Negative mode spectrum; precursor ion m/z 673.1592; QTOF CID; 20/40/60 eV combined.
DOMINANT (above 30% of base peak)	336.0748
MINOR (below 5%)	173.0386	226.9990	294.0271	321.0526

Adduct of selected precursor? [2M-H]-
Peak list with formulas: 336.0748 C11H13F3N5O2S-
What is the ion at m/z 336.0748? C11H13F3N5O2S-
Chemical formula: C11H14F3N5O2S
Detected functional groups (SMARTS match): sulfonamide, pyrazole, trifluoromethyl
Q: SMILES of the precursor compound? CC(C)n1cc(S(=O)(=O)Nc2cn(C)nc2C(F)(F)F)cn1
